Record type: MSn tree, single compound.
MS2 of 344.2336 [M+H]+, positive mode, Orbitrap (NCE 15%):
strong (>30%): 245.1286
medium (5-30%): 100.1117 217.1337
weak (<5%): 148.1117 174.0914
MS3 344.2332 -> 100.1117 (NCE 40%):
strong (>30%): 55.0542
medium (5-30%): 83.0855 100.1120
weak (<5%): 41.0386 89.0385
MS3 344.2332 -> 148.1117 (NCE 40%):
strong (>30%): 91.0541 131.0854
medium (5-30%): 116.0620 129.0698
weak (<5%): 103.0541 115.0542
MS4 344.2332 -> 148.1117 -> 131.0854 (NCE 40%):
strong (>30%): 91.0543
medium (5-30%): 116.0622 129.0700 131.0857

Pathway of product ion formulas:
C20H30N3O2+ -(C14H16N2O2)-> C6H14N+
C20H30N3O2+ -(C10H16N2O2)-> C10H14N+ -(H3N)-> C10H11+
What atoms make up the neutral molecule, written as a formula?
C20H29N3O2
Annotation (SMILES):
CC(NC(=O)N1CCCC1c1ccccc1)C(=O)N1CCCCC1C
